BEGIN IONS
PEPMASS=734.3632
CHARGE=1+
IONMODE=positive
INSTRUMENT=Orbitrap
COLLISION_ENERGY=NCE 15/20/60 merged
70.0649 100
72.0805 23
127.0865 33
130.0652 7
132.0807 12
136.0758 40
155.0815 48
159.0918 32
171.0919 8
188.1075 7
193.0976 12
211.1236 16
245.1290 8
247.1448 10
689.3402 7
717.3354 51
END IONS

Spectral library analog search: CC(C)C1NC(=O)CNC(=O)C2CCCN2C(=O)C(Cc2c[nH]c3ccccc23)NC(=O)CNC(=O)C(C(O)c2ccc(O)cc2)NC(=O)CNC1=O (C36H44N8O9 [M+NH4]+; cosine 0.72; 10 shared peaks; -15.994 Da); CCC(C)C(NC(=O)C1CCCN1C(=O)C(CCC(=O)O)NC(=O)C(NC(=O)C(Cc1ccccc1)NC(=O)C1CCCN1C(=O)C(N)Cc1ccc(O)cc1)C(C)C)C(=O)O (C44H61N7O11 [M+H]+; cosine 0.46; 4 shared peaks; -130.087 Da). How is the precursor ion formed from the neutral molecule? [M+NH4]+. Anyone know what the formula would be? C36H44N8O8. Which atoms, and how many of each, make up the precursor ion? C36H48N9O8+. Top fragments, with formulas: 717.3354 C36H45N8O8+, 136.0758 C8H10NO+, 70.0649 C4H8N+. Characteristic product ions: 159.0918 = tryptophan immonium; 136.0758 = tyrosine immonium; 130.0652 = indolylmethyl (quinolinium); 72.0805 = valine immonium. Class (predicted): Organic acids and derivatives > Carboxylic acids and derivatives > Amino acids, peptides, and analogues. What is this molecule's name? Cyclo(glycyltryptophylprolylglycylvalylglycyltyrosyl). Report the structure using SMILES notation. CC(C)C1NC(=O)CNC(=O)C2CCCN2C(=O)C(Cc2c[nH]c3ccccc23)NC(=O)CNC(=O)C(Cc2ccc(O)cc2)NC(=O)CNC1=O.
